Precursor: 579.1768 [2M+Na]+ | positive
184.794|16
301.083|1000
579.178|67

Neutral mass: 278.0936
Which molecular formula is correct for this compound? C10H18N2O5S
Which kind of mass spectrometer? Bruker timsTOF Pro 2
Energy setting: stepped 20/40/60 eV
CCS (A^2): 208.3
